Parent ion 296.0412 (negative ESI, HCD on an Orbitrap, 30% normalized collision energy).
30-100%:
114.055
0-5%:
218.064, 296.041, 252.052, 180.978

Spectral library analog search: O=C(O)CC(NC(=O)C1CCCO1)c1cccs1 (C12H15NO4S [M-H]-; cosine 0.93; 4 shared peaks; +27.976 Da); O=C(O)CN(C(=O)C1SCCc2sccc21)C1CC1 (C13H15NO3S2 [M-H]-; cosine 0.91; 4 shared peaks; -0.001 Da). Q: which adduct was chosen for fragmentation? [M-H]-. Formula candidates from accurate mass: C8H7F4N5O3 (-0.1 ppm), C10H11ClF3N3O2 (-2.4 ppm), C13H15NO3S2 (-2.9 ppm), C11H6F3N5O2 (+3.8 ppm), C12H15Cl2F2NO (-4.7 ppm); 23 CHNOPSFCl formulas within 5 ppm. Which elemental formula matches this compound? C13H15NO3S2. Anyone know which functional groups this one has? carboxylic acid; amide; thioether; pyrrolidine; thiophene. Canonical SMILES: O=C(O)C1CCCN1C(=O)C1SCCc2sccc21.
